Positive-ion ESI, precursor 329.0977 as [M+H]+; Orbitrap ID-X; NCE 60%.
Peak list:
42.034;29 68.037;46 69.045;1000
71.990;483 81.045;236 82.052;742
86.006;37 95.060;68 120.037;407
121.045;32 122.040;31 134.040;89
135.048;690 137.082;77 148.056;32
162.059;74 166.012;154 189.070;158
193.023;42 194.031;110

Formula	C15H13FN6S
Smiles	C(Cn1ccnc1)Nc1nn2cc(-c3ccc(F)cc3)nc2s1
